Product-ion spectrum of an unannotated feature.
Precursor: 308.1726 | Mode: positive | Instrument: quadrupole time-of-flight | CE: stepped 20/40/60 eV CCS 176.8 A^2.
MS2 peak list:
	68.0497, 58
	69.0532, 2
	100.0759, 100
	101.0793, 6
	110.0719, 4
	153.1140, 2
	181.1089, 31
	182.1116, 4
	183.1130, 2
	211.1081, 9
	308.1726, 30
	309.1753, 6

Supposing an [M+H]+ ion, M works out to 308.1726 - 1.0073 = 307.1653 Da.
Mass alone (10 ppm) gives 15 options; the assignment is C14H21N5O3, error +2.9 ppm, RDBE 7.
Fragment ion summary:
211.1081 C10H15N2O3+, loss of C4H7N3
181.1089 C8H13N4O+, loss of C6H9NO2
110.0719 C5H8N3+, loss of C9H14N2O3
100.0759 C5H10NO+, loss of C9H12N4O2
68.0497 C4H6N+, loss of C10H16N4O3
In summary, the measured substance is COC1CNC(C(=O)N2CCN(c3cnn(C)c3)C(=O)C2)C1, of composition C14H21N5O3.
